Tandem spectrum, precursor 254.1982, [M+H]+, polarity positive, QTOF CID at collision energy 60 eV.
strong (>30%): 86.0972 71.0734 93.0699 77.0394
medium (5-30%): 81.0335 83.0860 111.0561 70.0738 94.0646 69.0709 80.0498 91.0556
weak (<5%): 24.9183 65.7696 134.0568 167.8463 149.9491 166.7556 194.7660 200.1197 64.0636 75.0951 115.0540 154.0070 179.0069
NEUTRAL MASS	253.1903
FORMULA	C12H23N5O
FRAGMENTS	94.0646 C6H8N+; 86.0972 C5H12N+; 81.0335 C5H5O+; 71.0734 C4H9N+; 69.0709 C5H9+
SMILES	CC(C)C(C)NC(=O)Cn1nnnc1C(C)(C)C
